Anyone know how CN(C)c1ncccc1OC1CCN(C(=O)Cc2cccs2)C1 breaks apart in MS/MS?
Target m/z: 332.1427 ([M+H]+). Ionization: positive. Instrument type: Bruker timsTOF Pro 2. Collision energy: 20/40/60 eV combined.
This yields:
Strong [above 30% of base peak]: 332.143, 139.087, 124.064. Medium [5-30%]: 96.045, 97.011, 70.065, 137.071, 194.064. Weak [below 5%]: 95.037, 123.056, 149.071, 208.144, 109.053.
Collision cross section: 167.4
